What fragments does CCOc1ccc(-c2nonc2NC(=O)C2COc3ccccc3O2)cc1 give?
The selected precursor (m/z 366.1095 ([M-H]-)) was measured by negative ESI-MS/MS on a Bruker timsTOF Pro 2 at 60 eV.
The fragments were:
# 0-5%
111.0205
# 5-30%
108.0224 121.0297 [C7H5O2-]
# 30-100%
93.0350 [C6H5O-] 109.0301 [C6H5O2-]
